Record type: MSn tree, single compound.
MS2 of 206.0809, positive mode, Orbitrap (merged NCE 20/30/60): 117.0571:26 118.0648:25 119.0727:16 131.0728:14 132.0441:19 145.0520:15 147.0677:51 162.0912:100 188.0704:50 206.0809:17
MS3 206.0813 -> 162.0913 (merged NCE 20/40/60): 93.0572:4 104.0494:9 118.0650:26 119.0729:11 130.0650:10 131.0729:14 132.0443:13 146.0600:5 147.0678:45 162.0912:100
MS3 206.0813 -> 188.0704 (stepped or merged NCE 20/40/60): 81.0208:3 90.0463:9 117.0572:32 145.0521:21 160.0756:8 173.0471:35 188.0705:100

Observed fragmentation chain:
C11H12NO3+ -(CO2)-> C10H12NO+
C11H12NO3+ -(H2O)-> C11H10NO2+
Which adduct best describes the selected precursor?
[M+H]+
Neutral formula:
C11H11NO3
Any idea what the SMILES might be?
COc1ccc2[nH]c(C)c(C(=O)O)c2c1
